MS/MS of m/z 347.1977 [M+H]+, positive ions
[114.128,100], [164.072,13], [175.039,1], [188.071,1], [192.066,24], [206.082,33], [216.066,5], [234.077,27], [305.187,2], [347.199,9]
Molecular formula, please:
C19H26N2O4
Elemental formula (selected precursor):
C19H27N2O4+
Tentative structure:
CC(=O)NC(Cc1ccc2c(c1)OCO2)C(=O)N1CCCCCCC1
Which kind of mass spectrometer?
Bruker timsTOF Pro 2
Which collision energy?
20 eV
CCS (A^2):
179.7
